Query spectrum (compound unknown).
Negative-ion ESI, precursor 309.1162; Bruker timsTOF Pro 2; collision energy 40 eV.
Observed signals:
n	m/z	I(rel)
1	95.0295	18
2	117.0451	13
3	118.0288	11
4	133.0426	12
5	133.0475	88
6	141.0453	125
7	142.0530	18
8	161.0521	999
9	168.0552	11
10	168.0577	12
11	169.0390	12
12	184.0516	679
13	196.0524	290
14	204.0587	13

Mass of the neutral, [M-H]- basis: 309.1162 + 1.0073 = 310.1235 Da
formula_candidates=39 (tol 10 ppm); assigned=C17H15FN4O; error=+1.6 ppm; rdbe=12
With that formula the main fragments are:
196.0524 C11H6N3O-, loss of C6H8FN
184.0516 C10H6N3O-, loss of C7H8FN
161.0521 C9H6FN2-, loss of C8H8N2O
141.0453 C9H5N2-, loss of C8H9FN2O
Bond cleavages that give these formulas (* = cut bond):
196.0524 *CNC(=O)c1c[nH]nc1-c1ccccc1*
184.0516 *NC(=O)c1c[nH]nc1-c1ccccc1*
161.0521 *c1c[nH]nc1-c1ccccc1F
141.0453 *c1ccccc1-c1n[nH]cc1*
The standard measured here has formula C17H15FN4O and structure O=C(NCCc1cccnc1)c1c[nH]nc1-c1ccccc1F.
